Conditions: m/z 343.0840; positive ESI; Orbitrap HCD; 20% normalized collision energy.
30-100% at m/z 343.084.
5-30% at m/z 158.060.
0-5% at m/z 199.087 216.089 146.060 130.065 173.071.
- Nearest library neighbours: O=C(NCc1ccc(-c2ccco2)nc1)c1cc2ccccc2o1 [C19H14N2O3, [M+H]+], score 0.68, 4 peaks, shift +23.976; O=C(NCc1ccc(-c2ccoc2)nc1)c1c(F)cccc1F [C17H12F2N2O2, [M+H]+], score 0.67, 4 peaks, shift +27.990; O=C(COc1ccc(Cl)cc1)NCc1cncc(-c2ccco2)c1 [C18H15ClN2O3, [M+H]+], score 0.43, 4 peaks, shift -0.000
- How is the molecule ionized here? [M+H]+
- Molecular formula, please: C18H15ClN2O3
- Which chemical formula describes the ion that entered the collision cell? C18H16ClN2O3+
- Assign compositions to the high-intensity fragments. 199.087 C12H11N2O+, 158.060 C10H8NO+
- Predicted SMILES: O=C(COc1ccc(Cl)cc1)NCc1cccnc1-c1ccco1
